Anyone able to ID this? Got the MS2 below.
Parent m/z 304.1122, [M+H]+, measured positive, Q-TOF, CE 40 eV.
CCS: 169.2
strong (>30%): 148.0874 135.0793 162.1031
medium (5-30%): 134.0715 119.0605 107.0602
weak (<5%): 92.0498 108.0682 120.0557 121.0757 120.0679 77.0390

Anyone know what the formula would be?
C15H17N3O2S
Top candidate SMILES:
c12cncnc1CN(CCS(=O)(=O)c1ccccc1)CC2
